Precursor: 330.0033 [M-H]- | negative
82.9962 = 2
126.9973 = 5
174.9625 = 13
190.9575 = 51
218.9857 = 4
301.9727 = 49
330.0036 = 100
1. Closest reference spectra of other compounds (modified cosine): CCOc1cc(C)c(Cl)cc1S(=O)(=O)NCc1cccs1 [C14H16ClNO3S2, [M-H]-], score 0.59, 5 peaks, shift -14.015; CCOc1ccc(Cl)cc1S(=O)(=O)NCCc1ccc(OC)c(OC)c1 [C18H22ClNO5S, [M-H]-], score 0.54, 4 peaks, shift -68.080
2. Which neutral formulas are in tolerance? C9H11ClFNO9 (-0.2 ppm), C13H14ClNO3S2 (+0.6 ppm), C9H13ClF2N3O2PS (-5.1 ppm); 91 CHNOPSFCl formulas within 10 ppm
3. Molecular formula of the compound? C13H14ClNO3S2
4. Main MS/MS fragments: 301.9727 C11H9ClNO3S2-; 190.9575 C6H4ClO3S-; 174.9625 C6H4ClO2S-; 126.9973 C6H4ClO-
5. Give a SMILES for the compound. CCOc1ccc(Cl)cc1S(=O)(=O)NCc1cccs1
6. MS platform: Bruker timsTOF Pro 2
7. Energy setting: 20 eV
8. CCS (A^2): 169.4
